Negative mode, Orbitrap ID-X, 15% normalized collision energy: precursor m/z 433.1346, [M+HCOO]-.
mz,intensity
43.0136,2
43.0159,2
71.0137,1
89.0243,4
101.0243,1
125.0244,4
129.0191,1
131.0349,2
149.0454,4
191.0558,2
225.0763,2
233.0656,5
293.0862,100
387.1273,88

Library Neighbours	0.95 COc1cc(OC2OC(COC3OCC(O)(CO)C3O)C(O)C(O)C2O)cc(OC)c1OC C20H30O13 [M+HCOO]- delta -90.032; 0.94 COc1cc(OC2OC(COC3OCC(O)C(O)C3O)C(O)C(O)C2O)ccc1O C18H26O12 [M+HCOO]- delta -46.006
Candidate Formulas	C17H24O10 (-1.4 ppm), C14H24F3N2O5P (-2.8 ppm), C16H28ClF2O4P (-4.6 ppm); 66 CHNOPSFCl formulas within 5 ppm
Formula	C17H24O10
Neutral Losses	CH2O2 (formic acid from the adduct) to 387.1273
Rdbe	6
Smiles	OCC1(O)COC(OCC2OC(Oc3ccccc3)C(O)C(O)C2O)C1O
